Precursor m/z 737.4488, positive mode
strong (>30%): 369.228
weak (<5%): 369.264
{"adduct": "[2M+H]+", "formula": "C21H28N4O2", "fragments": "369.228 C21H29N4O2+", "rdbe": "10", "instrument": "Bruker timsTOF Pro 2", "collision_energy": "20 eV", "ccs": "271.6"}
